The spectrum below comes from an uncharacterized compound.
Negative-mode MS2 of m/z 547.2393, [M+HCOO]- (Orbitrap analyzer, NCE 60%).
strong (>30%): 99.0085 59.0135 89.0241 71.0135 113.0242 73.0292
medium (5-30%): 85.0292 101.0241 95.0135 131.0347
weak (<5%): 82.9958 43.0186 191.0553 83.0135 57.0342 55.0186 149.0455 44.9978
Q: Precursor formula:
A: C25H39O13-
Q: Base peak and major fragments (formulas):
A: 113.0242 C5H5O3-; 101.0241 C4H5O3-; 99.0085 C4H3O3-; 89.0241 C3H5O3-; 85.0292 C4H5O2-; 73.0292 C3H5O2-; 71.0135 C3H3O2-; 59.0135 C2H3O2-
Q: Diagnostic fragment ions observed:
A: 113.0242 = hexuronic-acid or hexose ring fragment; 59.0135 = acetate or sugar cross-ring ion
Q: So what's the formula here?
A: C24H38O11
Q: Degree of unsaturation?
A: 6
Q: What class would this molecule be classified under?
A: Fatty Acyls / Fatty acyl glycosides
Q: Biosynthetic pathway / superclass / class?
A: Terpenoids; Apocarotenoids; Megastigmanes
Q: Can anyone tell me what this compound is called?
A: Salvionoside B
Q: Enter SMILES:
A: CC1=CC(=O)CC(C)(C)C1C=CC(C)OC1OC(CO)C(O)C(O)C1OC1OCC(O)(CO)C1O
Q: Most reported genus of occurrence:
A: Trifolium
